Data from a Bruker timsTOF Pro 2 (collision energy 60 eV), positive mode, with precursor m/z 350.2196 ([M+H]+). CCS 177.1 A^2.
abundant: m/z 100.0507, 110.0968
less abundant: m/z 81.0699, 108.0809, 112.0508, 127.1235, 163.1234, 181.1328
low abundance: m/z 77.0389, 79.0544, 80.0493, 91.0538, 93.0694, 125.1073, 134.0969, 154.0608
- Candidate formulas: C16H32ClN3O3 (-2.6 ppm), C17H27N5O3 (+2.7 ppm), C15H29F2N5S (+3.3 ppm), C11H28N9O2P (+5.6 ppm), C14H28F5N3O (-8.4 ppm); 19 CHNOPSFCl formulas within 10 ppm
- What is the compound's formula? C17H27N5O3
- Major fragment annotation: 181.1328 C10H17N2O+, 163.1234 C10H15N2+, 127.1235 C7H15N2+, 112.0508 C4H6N3O+, 110.0968 C7H12N+, 108.0809 C7H10N+, 100.0507 C3H6N3O+, 81.0699 C6H9+
- Elucidated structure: CCCC(=O)N1CC2CCC(NC(=O)CCn3ncn(C)c3=O)C2C1
